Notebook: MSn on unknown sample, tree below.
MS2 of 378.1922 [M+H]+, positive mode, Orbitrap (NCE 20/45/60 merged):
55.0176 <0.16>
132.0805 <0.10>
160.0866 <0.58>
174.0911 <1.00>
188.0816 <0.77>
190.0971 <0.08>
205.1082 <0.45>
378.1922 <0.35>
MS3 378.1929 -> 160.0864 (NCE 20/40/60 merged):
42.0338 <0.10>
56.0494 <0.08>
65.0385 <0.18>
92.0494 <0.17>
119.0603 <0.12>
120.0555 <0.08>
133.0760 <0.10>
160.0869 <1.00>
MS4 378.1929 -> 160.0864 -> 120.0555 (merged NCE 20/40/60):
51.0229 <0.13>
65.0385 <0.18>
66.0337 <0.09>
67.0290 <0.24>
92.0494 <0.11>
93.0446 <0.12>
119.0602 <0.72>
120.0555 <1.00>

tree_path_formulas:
C21H24N5O2+ -(C12H14N2O2)-> C9H10N3+ -(C3H4)-> C6H6N3+
Proposed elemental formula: C21H23N5O2
Translate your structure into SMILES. Cc1nc2c(cc1C(=O)NC(C)c1ccc3c(c1)CCC(=O)N3)c(C)nn2C
